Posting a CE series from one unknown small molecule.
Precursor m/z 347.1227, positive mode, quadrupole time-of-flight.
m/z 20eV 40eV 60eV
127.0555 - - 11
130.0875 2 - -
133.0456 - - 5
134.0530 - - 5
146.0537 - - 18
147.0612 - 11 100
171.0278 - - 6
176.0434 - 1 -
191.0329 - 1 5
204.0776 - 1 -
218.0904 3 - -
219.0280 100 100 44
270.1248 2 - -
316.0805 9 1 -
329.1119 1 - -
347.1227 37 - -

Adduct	[M+H]+
Fragments	219.0280 C12H8FOS+
Formula	C18H19FN2O2S
Smiles	Cc1sc(C(=O)NC2CCC(=O)N(C)C2)cc1-c1ccc(F)cc1
